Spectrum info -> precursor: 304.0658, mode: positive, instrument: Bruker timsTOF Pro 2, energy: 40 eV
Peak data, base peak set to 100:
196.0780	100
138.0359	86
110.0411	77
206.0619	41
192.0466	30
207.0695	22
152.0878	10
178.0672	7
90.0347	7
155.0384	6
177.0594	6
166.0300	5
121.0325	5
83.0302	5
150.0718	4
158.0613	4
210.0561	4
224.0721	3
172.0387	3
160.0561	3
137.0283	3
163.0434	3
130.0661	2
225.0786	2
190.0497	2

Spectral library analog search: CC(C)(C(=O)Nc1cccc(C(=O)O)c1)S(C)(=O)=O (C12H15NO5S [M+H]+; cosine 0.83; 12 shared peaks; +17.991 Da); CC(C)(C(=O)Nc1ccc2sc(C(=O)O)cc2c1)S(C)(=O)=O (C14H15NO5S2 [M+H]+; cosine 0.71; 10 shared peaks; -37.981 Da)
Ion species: [M+H]+
Suggest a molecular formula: C12H14FNO5S
Which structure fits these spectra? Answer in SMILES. CC(C)(C(=O)Nc1cc(C(=O)O)ccc1F)S(C)(=O)=O
Q: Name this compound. 4-fluoro-3-(2-methanesulfonyl-2-methylpropanamido)benzoic acid
